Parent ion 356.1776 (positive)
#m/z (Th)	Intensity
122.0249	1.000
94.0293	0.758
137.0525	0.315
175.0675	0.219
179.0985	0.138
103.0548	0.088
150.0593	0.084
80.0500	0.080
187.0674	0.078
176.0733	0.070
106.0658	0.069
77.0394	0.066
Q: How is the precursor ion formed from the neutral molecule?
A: [M+H]+
Q: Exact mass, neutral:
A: 355.1696
Q: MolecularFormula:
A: C20H22FN3O2
Q: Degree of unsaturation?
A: 11
Q: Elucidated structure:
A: O=C(Nc1c(F)cccc1N1CCCC1)c1ccnc(OC2CCC2)c1
Q: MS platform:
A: Bruker timsTOF Pro 2
Q: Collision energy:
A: 60 eV
Q: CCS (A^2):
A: 191.1
